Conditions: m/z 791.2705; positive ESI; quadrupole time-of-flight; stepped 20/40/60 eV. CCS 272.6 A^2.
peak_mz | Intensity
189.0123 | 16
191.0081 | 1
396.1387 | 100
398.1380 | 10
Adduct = [2M+H]+
Neutral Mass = 395.1304
Formula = C21H21N3O3S
Smiles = c1(-c2ncc(C(=O)N3CCC(c4cc(OC)cc(OC)c4)C3)s2)ccccn1
